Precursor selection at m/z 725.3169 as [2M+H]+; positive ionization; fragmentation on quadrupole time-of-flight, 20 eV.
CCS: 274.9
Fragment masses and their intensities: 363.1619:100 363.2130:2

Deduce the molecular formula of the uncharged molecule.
C21H19FN4O
MS2 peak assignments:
363.1619 C21H20FN4O+
